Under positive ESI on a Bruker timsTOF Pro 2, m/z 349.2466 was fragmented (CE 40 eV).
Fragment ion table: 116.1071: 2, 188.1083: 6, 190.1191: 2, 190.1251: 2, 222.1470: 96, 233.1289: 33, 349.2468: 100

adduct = [M+Na]+
neutral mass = 326.2569
precursor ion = C18H34N2NaO3+
fragments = 222.1470 C11H21NNaO2+
formula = C18H34N2O3
rdbe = 3
groups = urea; piperidine
smiles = N(C(=O)N1CCC(OCC2CCCCO2)CC1)C(C)C(C)(C)C
